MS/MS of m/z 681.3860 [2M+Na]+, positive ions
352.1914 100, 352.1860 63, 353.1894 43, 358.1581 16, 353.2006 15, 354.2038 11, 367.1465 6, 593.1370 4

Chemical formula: C20H27NO3
MS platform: Bruker timsTOF Pro 2
Collision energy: 60 eV
CCS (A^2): 258.8
